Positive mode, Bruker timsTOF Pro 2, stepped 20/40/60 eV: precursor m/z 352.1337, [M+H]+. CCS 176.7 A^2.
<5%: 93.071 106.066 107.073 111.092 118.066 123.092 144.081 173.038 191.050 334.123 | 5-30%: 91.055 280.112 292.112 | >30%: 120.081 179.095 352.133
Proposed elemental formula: C16H21N3O4S
Candidate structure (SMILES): CCn1cc(S(=O)(=O)N(CCC(=O)O)c2ccccc2C)nc1C
